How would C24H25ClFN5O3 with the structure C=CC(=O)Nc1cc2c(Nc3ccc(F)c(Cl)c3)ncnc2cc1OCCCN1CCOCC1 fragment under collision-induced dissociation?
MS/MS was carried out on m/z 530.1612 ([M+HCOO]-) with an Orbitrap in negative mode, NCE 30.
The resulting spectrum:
339.0439 : 7 | 357.0531 : 12 | 484.1530 : 100
